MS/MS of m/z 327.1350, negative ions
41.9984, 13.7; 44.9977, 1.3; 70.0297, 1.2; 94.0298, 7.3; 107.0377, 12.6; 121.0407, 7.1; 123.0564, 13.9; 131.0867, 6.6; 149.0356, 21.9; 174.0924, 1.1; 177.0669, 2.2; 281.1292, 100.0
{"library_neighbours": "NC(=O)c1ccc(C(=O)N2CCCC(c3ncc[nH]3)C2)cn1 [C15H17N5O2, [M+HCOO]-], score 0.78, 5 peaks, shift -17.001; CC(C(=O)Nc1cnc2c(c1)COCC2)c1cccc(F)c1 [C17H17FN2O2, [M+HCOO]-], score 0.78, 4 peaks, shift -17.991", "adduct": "[M+HCOO]-", "formula": "C17H18N2O2", "fragments": "281.1292 C17H17N2O2-, 149.0356 C7H5N2O2-, 123.0564 C6H7N2O-, 107.0377 C6H5NO-, 41.9984 CNO-", "smiles": "CC1(c2ccccc2)CC1C(=O)NCc1cncc(O)c1", "instrument": "Orbitrap ID-X, MSn scans merged into one pseudo-MS2", "collision_energy": "merged NCE 15/20/40/60"}
